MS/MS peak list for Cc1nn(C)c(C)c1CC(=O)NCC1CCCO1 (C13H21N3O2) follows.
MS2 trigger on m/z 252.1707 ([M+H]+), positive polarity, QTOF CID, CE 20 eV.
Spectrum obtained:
[252.1710,100% [C13H22N3O2+]; 123.0921,82% [C7H11N2+]; 151.0871,43% [C8H11N2O+]; 102.0916,11% [C5H12NO+]; 85.0644,3% [C5H9O+]; 168.1134,2% [C8H14N3O+]]
